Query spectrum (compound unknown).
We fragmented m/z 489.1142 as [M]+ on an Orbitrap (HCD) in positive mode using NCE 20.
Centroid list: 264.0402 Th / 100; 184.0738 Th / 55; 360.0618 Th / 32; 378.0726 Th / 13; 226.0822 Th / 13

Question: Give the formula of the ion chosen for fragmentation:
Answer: C14H27N4O11P2+
Question: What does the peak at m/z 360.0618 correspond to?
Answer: C10H20NO9P2+
Question: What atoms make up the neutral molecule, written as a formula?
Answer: C14H27N4O11P2+
Question: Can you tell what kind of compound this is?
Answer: Pyrimidine nucleotides / Pyrimidine ribonucleotides
Question: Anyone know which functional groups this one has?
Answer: alcohol; quaternary ammonium; aniline nitrogen; phosphate; pyrimidine
Question: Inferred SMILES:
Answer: C[N+](C)(C)CCOP(=O)(O)OP(=O)(O)OCC1OC(n2ccc(N)nc2=O)C(O)C1O
Question: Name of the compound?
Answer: CDP-choline
Question: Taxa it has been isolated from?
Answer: Homo sapiens, Caenorhabditis elegans
